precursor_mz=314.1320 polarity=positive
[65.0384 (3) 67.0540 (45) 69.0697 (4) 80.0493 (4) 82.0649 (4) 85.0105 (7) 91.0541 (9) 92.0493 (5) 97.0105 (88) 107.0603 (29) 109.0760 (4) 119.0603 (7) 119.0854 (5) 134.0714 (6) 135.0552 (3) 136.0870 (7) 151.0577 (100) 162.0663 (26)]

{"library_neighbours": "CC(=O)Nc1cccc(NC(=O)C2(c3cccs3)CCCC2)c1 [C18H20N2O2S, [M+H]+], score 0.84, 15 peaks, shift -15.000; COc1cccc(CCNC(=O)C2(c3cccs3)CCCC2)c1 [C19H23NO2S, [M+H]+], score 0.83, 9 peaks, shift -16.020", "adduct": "[M+H]+", "neutral_mass": "313.1249", "formula": "C17H19N3OS", "smiles": "O=C(N1CCc2ncncc2C1)C1(c2cccs2)CCCC1", "instrument": "Orbitrap ID-X", "collision_energy": "NCE 60%"}
